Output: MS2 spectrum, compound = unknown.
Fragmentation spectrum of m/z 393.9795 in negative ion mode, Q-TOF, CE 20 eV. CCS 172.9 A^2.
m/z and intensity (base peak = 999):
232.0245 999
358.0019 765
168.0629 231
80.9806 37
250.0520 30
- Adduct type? [M+Cl]-
- Formula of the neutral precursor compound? C14H11F2NO4S2
- Enter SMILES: c1(F)cc(F)c2c(c1)N(S(=O)(=O)c1cc(C(=O)O)cs1)CCC2
- Molecule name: 5-[(5,7-difluoro-1,2,3,4-tetrahydroquinolin-1-yl)sulfonyl]thiophene-3-carboxylic acid
